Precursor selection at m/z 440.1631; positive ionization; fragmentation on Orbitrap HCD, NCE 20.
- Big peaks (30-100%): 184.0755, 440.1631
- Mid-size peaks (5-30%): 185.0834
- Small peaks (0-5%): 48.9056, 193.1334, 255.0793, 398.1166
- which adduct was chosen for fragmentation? [M+H]+
- Calc. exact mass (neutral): 439.1566
- Molecular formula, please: C23H25N3O4S
- Parent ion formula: C23H26N3O4S+
- Assign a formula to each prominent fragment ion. 193.1334 C11H17N2O+; 184.0755 C12H10NO+
- Enter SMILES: CC(C)N1CCCn2cc(S(=O)(=O)Nc3ccc(Oc4ccccc4)cc3)cc2C1=O
- What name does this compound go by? 1-OXO-N-(4-PHENOXYPHENYL)-2-(PROPAN-2-YL)-1H,2H,3H,4H,5H-PYRROLO[1,2-A][1,4]DIAZEPINE-8-SULFONAMIDE
